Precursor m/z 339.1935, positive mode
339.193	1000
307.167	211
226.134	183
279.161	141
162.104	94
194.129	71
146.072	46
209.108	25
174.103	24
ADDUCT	[M+H]+
CANDIDATE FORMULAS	C10H24ClFN10 (+1.3 ppm), C18H22N6O (+2.1 ppm), C13H28FN4O3P (-6.2 ppm); 35 CHNOPSFCl formulas within 10 ppm
FORMULA	C18H22N6O
FRAGMENTS	307.167 C17H19N6+, 226.134 C14H16N3+, 194.129 C10H16N3O+, 162.104 C9H12N3+, 146.072 C8H8N3+
SMILES	C1C(C2CC2)C(c2nc(COC)n[nH]2)CN1c1nc(C)ccc1C#N
INSTRUMENT	Bruker timsTOF Pro 2
COLLISION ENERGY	20 eV
CCS	183.8
